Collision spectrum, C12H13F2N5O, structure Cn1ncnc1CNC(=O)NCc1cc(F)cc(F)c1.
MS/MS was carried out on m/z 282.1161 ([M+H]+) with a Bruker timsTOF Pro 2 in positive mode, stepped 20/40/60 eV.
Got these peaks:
139.062(264) <C5H7N4O+>, 127.036(171) <C7H5F2+>, 113.083(1000) <C4H9N4+>, 101.020(26), 96.056(724) <C4H6N3+>, 84.056(594) <C3H6N3+>
CCS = 163.9
